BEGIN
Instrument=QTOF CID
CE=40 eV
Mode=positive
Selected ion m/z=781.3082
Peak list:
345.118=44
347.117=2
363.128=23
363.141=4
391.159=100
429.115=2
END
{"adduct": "[2M+H]+", "neutral_mass": "390.1503", "formula": "C19H20F2N4O3"}
